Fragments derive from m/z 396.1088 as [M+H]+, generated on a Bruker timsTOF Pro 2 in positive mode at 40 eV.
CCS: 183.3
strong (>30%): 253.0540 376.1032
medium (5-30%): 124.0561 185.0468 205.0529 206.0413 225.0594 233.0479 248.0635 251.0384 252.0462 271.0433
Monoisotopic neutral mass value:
395.1005
Q: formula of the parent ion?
C17H14F4N5O2+
Top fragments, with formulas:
376.1032 C17H13F3N5O2+, 253.0540 C10H7F2N4O2+, 233.0479 C10H6FN4O2+
What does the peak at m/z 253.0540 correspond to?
C10H7F2N4O2+
Which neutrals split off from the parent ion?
FH (hydrogen fluoride) to 376.1032
Give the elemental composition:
C17H13F4N5O2
Note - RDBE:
12
Structural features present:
amide; methoxy; benzene ring; pyrazole; trifluoromethyl; aryl fluoride
SMILES:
c1(OC)ccc(-n2ncc(C(=O)N(C)c3ccc(F)cc3)c2C(F)(F)F)nn1
